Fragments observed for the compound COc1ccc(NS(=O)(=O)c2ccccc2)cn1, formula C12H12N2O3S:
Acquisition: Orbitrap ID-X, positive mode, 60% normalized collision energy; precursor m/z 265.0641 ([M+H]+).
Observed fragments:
54.034|0.03
81.045|0.13
82.029|0.15
109.040|1.00
124.063|0.11
